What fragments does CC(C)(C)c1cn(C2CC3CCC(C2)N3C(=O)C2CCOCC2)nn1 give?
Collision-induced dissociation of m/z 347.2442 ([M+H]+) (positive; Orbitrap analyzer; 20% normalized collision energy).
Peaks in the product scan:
5-30% | 222.1489 [C13H20NO2+]
above 30% of base peak | 110.0963 [C7H12N+], 319.2379, 347.2437 [C19H31N4O2+]
